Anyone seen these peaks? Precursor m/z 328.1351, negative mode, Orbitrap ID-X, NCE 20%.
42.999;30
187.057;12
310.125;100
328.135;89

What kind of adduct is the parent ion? [M-H]-
Calc. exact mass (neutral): 329.1435
Molecular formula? C17H20BNO5
Ring/double-bond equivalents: 9
Inferred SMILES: O=C(NC(Cc1coc2ccccc12)B(O)O)C1CC2CCC1O2
